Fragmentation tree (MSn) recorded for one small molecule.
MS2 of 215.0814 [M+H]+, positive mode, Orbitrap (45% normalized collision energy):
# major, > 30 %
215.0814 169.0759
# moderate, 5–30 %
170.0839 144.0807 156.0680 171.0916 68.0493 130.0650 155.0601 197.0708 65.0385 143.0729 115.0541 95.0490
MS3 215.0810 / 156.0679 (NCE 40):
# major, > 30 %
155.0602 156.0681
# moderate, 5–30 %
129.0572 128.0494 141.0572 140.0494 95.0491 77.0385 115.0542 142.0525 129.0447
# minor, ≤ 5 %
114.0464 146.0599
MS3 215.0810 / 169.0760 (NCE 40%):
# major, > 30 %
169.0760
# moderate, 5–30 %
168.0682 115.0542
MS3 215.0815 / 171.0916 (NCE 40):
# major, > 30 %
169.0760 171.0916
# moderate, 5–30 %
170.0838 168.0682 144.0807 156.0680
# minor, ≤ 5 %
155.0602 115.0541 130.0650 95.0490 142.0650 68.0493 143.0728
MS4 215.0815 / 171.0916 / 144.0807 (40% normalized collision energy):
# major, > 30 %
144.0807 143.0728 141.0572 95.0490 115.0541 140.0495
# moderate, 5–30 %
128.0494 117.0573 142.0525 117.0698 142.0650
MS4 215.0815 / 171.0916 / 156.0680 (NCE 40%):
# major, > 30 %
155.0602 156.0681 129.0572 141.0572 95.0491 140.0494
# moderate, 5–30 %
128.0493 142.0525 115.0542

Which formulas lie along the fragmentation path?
C12H11N2O2+, minus C2H3O2 gives C10H8N2+
C12H11N2O2+, minus CH2O2 gives C11H9N2+
C12H11N2O2+, minus CO2 gives C11H11N2+, minus CHN gives C10H10N+
C12H11N2O2+, minus CO2 gives C11H11N2+, minus CH3 gives C10H8N2+
Formula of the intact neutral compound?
C12H10N2O2
Enter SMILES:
Cc1ccc(-c2ccc(C(=O)O)cc2)nn1
Identified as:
4-(6-METHYLPYRIDAZIN-3-YL)BENZOIC ACID
